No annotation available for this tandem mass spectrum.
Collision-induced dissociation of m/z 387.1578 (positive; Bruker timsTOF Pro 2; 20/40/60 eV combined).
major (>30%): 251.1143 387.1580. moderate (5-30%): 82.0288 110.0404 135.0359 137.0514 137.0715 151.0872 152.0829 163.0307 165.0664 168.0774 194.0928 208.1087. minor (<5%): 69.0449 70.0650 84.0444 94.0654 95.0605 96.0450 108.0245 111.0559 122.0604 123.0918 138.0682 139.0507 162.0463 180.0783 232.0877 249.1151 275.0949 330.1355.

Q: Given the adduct [M+H]+, what is the neutral mass? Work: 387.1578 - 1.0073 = 386.1505 Da.
Accurate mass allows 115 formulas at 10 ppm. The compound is C18H19FN6O3 (+0.7 ppm, 12 rings plus double bonds).
Which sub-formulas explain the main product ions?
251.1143 C11H15N4O3+, loss of C7H5FN2
249.1151 C12H14FN4O+, loss of C6H6N2O2
194.0928 C9H12N3O2+, loss of C9H8FN3O
165.0664 C8H9N2O2+, loss of C10H11FN4O
163.0307 C8H4FN2O+, loss of C10H16N4O2
137.0514 C7H6FN2+, loss of C11H14N4O3
135.0359 C7H4FN2+, loss of C11H16N4O3
82.0288 C4H4NO+, loss of C14H16FN5O2
ID: Cn1c(N2CCC(NC(=O)c3ncc4c(F)cccn34)C2)cc(=O)n(C)c1=O  FORMULA: C18H19FN6O3
